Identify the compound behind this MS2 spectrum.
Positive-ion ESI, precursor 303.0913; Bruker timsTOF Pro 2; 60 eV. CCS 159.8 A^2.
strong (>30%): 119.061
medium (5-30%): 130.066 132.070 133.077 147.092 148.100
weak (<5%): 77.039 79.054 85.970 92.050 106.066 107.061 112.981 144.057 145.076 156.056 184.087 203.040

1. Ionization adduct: [M+H]+
2. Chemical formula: C14H14N4O2S
3. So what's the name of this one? 1-[5-(1,2,5-thiadiazole-3-carbonyl)-2,3,4,5-tetrahydro-1H-1,5-benzodiazepin-1-yl]ethan-1-one
4. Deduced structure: CC(=O)N1CCCN(C(=O)c2cnsn2)c2ccccc21
